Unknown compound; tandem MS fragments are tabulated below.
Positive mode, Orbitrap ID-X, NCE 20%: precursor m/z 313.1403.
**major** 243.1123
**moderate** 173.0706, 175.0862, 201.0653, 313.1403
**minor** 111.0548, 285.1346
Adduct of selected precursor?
[M+H]+
Neutral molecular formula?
C15H16N6O2
Please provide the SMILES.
Cc1cc(=O)[nH]c2cc(NC(=O)CCCn3cnnn3)ccc12
